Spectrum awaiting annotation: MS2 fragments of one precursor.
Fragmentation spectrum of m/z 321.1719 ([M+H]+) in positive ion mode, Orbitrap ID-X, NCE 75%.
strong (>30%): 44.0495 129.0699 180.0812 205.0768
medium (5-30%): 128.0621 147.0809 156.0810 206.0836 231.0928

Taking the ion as [M+H]+, the neutral mass is 321.1719 - 1.0073 = 320.1646 Da.
Note: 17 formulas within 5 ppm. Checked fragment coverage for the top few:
C19H20N4O +2.8 ppm, 100%
C9H21FN10S -2.9 ppm, 55%
C9H18F2N10O +4.1 ppm, 94%
C11H24N6O3S +4.9 ppm, 72%
Selected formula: C19H20N4O (error +2.8 ppm, RDBE 12).
Fragment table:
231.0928 C16H11N2+, loss of C3H10N2O
206.0836 C14H10N2+, loss of C5H11N2O
205.0768 C14H9N2+, loss of C5H12N2O
129.0699 C10H9+, loss of C9H12N4O
128.0621 C10H8+, loss of C9H13N4O
44.0495 C2H6N+, loss of C17H15N3O
What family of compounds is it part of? Phenylpiperidines
On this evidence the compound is Niraparib (C19H20N4O), SMILES NC(=O)c1cccc2cn(-c3ccc(C4CCCNC4)cc3)nc12.
